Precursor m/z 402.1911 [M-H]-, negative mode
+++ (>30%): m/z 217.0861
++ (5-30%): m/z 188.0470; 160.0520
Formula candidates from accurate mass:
C22H29NO6 (-2.8 ppm), C15H34NO9P (+3.1 ppm), C14H31ClFN5O5 (-3.5 ppm), C14H30FN3O9 (+4.4 ppm), C16H27F2N7OS (+4.4 ppm); 39 CHNOPSFCl formulas within 5 ppm
Formula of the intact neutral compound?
C22H29NO6
Which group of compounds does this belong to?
Carboxylic acids and derivatives
Can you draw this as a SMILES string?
CCCc1cc(=O)oc2c(C)c(OC(C)C(=O)NC(C(=O)O)C(C)CC)ccc12
Proposed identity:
EiM07-16925
Instrument:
Orbitrap ID-X
Which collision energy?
NCE 60%
